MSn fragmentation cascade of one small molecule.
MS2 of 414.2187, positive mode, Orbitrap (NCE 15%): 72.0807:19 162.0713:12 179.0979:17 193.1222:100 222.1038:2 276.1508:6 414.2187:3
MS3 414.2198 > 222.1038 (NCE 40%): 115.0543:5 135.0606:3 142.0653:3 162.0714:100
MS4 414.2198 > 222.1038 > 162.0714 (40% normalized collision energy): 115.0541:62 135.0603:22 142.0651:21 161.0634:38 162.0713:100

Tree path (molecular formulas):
C23H29FN3O3+ -(C12H16O2)-> C11H13FN3O+ -(CH4N2O)-> C10H9FN+
ADDUCT: [M+H]+
FORMULA: C23H28FN3O3
SMILES: COc1ccc(C(NC(=O)NCCc2c[nH]c3ccc(F)cc23)C(C)C)cc1OC
